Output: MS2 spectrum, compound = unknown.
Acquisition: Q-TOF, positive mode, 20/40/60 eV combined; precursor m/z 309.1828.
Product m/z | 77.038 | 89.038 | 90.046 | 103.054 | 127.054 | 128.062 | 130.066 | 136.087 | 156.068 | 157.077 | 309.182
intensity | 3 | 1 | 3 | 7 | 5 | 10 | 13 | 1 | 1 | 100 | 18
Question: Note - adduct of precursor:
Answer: [M+H]+
Question: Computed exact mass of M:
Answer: 308.1749
Question: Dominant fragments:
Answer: 157.077 C10H9N2+; 130.066 C9H8N+; 128.062 C10H8+
Question: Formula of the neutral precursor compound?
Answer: C17H20N6
Question: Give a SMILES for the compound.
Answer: C1Cc2nc(C)nn2CC1NCc1ccc(-n2cccn2)cc1
